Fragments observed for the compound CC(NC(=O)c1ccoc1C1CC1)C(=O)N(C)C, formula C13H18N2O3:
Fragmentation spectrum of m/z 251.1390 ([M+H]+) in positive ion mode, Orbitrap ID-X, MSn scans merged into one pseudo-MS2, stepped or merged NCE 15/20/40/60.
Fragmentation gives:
46.065 247
77.038 157
79.054 366
95.049 214
107.049 616
135.044 999
178.086 192
206.081 391
